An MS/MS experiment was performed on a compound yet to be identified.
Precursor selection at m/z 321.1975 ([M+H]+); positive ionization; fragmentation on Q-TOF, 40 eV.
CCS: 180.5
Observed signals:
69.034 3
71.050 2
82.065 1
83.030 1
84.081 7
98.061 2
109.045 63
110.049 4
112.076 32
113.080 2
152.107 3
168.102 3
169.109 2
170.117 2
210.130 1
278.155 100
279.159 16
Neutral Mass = 320.1900
Formula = C18H25FN2O2
Rdbe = 7
Smiles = CC1NCCC1C(=O)N1CCC(OCc2ccc(F)cc2)CC1
